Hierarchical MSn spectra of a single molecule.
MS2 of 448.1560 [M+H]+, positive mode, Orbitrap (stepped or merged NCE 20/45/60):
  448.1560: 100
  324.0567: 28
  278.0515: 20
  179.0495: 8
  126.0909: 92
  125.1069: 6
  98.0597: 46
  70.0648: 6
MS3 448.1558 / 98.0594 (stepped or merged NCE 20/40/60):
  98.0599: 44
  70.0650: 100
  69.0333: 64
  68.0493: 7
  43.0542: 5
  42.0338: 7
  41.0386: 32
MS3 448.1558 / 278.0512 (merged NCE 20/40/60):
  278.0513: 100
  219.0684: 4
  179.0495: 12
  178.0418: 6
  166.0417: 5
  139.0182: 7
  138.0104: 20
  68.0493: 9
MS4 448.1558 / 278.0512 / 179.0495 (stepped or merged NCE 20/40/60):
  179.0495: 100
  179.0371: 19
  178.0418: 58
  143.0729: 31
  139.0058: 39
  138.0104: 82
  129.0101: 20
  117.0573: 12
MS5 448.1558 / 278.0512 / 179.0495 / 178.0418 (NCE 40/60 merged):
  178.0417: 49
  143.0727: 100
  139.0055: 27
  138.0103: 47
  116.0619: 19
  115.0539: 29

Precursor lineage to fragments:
C21H27ClN5O2S+, minus C16H19ClN4OS gives C5H8NO+
C21H27ClN5O2S+, minus C8H14N2O2 gives C13H13ClN3S+, minus C3H3N2S gives C10H10ClN+, minus H gives C10H9ClN+
Empirical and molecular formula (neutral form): C21H26ClN5O2S. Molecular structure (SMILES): O=C(NCCCN1CCCC1=O)c1csc(N2CCN(c3ccc(Cl)cc3)CC2)n1.
